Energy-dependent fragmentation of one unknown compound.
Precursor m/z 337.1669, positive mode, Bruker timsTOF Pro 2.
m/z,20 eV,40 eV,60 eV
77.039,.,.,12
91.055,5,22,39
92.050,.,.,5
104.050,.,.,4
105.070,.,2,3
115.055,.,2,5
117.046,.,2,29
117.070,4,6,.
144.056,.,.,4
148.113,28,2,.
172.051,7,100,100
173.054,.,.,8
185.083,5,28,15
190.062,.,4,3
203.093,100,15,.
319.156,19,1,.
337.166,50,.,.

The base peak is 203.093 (C10H11N4O+) when the collision energy is low and 172.051 (C9H6N3O+) when it is high.
adduct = [M+H]+
fragments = 319.156 C19H19N4O+; 203.093 C10H11N4O+; 185.083 C10H9N4+; 172.051 C9H6N3O+; 148.113 C10H14N+; 91.055 C7H7+; 77.039 C6H5+
formula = C19H20N4O2
smiles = CN(C(=O)c1ncn(-c2ccccc2)n1)C(CO)Cc1ccccc1
